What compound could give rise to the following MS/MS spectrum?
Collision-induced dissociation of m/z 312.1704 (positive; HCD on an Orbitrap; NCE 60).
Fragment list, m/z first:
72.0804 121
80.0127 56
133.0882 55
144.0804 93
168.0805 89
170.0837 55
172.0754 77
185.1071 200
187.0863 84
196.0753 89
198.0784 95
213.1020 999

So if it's [M+H]+, the molecule itself is 312.1704 - 1.0073 = 311.1631 Da.
Considering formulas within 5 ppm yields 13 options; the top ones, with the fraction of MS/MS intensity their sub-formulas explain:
C8H19F2N9O2 +0.5 ppm, 90%
C18H21N3O2 -0.8 ppm, 100%
C9H23FN7O2P -1.2 ppm, 92%
C10H23ClFN7O -1.7 ppm, 71%
C11H18FN9O +4.1 ppm, 100%
Fragment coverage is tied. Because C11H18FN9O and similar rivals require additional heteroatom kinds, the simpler C18H21N3O2 is chosen (-0.8 ppm; RDBE 10).
Peak-by-peak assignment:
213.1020 C13H13N2O+, loss of C5H9NO
198.0784 C12H10N2O+, loss of C6H12NO
196.0753 C13H10NO+, loss of C5H12N2O
187.0863 C11H11N2O+, loss of C7H11NO
185.1071 C12H13N2+, loss of C6H9NO2
80.0127 C4H2NO+, loss of C14H20N2O
72.0804 C4H10N+, loss of C14H12N2O2
Spectrum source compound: Cc1ccc(-c2ccc(=O)n(C(C)C(=O)N3CCCC3)n2)cc1, C18H21N3O2.
